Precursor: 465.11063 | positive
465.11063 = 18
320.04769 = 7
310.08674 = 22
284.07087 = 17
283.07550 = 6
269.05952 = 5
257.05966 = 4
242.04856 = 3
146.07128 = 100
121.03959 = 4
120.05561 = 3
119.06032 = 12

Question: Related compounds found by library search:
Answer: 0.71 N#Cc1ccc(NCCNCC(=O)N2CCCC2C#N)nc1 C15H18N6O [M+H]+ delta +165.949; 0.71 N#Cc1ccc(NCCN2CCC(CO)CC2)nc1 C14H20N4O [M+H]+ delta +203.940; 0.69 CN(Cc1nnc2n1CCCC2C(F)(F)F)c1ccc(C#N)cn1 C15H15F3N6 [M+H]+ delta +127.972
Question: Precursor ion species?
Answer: [M+H]+
Question: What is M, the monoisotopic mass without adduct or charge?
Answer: 464.1031
Question: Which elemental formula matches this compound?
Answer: C22H18Cl2N8
Question: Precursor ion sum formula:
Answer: C22H19Cl2N8+
Question: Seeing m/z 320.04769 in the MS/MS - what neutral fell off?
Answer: C8H7N3
Question: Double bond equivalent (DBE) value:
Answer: 17
Question: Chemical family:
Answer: Pyrimidines and pyrimidine derivatives
Question: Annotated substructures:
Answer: nitrile, benzene ring, pyridine, imidazole, pyrimidine, aryl chloride
Question: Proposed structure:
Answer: Cc1cnc(-c2cnc(NCCNc3ccc(C#N)cn3)nc2-c2ccc(Cl)cc2Cl)[nH]1
Question: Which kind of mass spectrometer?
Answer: Orbitrap ID-X
Question: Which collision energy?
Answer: merged NCE 20/45/60
